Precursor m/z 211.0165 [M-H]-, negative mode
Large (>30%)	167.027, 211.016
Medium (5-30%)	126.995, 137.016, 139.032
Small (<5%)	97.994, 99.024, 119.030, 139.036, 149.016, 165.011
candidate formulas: C8H11ClF2S (-0.1 ppm), C9H9O4P (-0.3 ppm), C10H9ClO3 (-1.2 ppm), C8H5FN2O4 (+2.1 ppm), C5H10Cl2N4O (+2.9 ppm); 7 CHNOPSFCl formulas within 5 ppm
formula: C10H9ClO3
fragments: 167.027 C9H8ClO-, 165.011 C9H6ClO-, 139.032 C8H8Cl-, 137.016 C8H6Cl-
groups: carboxylic acid, benzene ring, aryl chloride
smiles: Clc1ccc2c(c1)COC2CC(=O)O
instrument: Orbitrap ID-X, MSn scans merged into one pseudo-MS2
collision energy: NCE 15/20/40/60 merged
